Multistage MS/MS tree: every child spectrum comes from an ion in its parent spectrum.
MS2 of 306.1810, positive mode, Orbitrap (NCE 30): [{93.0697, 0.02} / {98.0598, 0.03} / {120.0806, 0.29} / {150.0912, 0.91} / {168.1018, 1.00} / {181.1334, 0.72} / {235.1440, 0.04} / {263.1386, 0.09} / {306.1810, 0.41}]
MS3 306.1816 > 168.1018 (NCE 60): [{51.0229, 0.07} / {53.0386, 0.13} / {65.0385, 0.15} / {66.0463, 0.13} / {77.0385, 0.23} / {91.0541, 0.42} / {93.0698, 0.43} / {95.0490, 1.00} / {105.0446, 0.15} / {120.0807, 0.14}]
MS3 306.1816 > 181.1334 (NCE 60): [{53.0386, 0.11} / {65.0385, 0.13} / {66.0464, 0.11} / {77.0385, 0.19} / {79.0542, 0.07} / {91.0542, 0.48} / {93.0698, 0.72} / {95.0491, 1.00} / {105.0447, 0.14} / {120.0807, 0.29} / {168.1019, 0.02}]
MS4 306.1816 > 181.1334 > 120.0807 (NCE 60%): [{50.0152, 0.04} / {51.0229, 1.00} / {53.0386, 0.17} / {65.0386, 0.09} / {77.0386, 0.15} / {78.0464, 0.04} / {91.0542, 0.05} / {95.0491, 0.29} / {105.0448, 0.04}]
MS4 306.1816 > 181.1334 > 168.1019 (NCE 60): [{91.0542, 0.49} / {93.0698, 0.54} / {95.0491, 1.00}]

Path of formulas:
C16H24N3O3+ -(C6H7NO2)-> C10H17N2O+ -(C2H7NO)-> C8H10N+
{"adduct": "[M+H]+", "formula": "C16H23N3O3", "smiles": "C1(=O)CC(C(=O)N(C)Cc2ncc(C)c(OC)c2C)CN1C"}
